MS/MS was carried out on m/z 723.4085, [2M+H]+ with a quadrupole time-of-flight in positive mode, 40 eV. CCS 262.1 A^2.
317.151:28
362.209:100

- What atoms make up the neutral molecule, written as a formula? C19H27N3O4
- Parent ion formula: C38H55N6O8+
